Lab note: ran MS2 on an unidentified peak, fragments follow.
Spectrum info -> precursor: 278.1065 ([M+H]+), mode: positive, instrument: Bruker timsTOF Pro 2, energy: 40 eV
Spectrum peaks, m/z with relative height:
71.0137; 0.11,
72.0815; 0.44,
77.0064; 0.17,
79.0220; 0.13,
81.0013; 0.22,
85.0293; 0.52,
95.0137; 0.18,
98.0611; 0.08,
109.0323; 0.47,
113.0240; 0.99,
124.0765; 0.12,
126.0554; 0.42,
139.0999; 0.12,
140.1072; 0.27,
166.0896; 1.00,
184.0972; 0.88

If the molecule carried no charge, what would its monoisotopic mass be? 277.0984. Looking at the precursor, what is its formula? C11H20NO5S+. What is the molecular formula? C11H19NO5S. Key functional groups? carboxylic acid, amide. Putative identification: 2-{[1-(ethanesulfonyl)propan-2-yl](methyl)carbamoyl}cyclopropane-1-carboxylic acid. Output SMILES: CCS(=O)(=O)CC(C)N(C)C(=O)C1CC1C(=O)O.
